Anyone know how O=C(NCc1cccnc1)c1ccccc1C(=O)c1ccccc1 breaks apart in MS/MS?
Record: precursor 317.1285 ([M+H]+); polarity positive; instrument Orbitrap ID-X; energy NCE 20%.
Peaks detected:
s [> 30 %]	317.128
m [5–30 %]	208.076, 209.060
w [≤ 5 %]	110.060, 299.118
